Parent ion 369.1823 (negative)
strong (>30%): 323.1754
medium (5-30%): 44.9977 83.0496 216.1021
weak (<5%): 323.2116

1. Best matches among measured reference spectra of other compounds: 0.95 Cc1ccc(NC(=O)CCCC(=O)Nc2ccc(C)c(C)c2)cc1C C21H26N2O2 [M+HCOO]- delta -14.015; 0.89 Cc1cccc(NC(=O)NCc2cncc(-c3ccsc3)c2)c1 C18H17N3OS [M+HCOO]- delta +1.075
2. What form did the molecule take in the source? [M+HCOO]-
3. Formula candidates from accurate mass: C11H26FN6O2P (+0.6 ppm), C20H24N2O2 (+1.0 ppm), C10H22F2N8O2 (+2.2 ppm), C19H29ClO2 (-4.7 ppm); 15 CHNOPSFCl formulas within 5 ppm
4. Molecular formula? C20H24N2O2
5. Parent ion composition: C21H25N2O4-
6. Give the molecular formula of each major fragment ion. 323.1754 C20H23N2O2-; 216.1021 C13H14NO2-; 83.0496 C5H7O-
7. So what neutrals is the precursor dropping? CH2O2 (formic acid from the adduct) to 323.1754
8. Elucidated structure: Cc1cccc(NC(=O)CCCCC(=O)Nc2cccc(C)c2)c1
9. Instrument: Orbitrap ID-X
10. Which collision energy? 20% (normalized)
